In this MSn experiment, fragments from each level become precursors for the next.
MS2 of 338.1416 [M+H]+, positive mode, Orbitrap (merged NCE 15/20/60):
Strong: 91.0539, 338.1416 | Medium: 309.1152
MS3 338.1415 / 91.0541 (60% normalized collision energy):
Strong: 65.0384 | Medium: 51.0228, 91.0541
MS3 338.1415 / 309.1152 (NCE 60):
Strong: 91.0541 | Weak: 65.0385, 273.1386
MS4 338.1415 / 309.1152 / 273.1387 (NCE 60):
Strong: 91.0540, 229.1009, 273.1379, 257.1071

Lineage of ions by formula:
C20H21ClN3+, minus C13H14ClN3 gives C7H7+
C20H21ClN3+, minus CH3N gives C19H18ClN2+, minus ClH gives C19H17N2+
What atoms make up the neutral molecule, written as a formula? C20H20ClN3
Enter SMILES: c1cccc(Cn2nc(-c3ccc(Cl)cc3)c3c2CCNCC3)c1
